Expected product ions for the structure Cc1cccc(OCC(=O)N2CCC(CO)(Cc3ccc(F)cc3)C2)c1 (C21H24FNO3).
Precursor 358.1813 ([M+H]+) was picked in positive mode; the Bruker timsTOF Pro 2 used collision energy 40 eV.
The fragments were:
strong (>30%): 222.130 220.114 142.087 121.066 109.046 91.055 82.066
medium (5-30%): 210.130 192.119 178.104 161.077 100.076
Ion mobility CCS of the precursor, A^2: 185.9
